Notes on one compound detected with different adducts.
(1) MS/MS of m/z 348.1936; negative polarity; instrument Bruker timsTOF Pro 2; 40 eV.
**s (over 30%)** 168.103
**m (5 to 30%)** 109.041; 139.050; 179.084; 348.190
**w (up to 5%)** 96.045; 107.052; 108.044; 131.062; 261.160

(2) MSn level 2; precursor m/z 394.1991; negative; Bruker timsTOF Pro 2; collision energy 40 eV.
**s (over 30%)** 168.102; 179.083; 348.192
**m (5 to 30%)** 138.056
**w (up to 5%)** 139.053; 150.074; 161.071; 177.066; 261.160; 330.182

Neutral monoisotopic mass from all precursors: 349.2009 from 348.1936 as [M-H]-; 349.2009 from 394.1991 as [M+HCOO]-.
Assigned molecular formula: C18H27N3O4
Note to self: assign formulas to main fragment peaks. from the [M+HCOO]- precursor, 348.192 C18H26N3O4-; 330.182 C18H24N3O3-; 179.083 C9H11N2O2-; 168.102 C9H14NO2-; 138.056 C7H8NO2-
Proposed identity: 4-cyclopropyl-N-{[(1R,2R,4S)-2-hydroxy-4-(3-methyl-1,2,4-oxadiazol-5-yl)cyclopentyl]methyl}oxane-4-carboxamide
Best-matching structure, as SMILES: Cc1noc(C2CC(O)C(CNC(=O)C3(C4CC4)CCOCC3)C2)n1
